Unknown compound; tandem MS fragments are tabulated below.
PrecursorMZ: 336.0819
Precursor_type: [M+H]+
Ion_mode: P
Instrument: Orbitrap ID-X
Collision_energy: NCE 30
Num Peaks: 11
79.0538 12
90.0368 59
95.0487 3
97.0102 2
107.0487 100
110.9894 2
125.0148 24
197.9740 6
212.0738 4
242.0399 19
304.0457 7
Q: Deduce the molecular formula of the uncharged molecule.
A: C17H18ClNO2S
Q: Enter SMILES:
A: c1ccc(Cl)c(CC(=O)N2CCSC(c3ccco3)CC2)c1
